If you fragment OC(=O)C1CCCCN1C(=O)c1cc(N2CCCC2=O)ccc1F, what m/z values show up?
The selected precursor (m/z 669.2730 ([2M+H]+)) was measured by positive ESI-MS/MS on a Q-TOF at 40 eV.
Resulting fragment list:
84.081 11
153.103 5
206.061 50
317.130 5
335.140 100
Collision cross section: 242.7
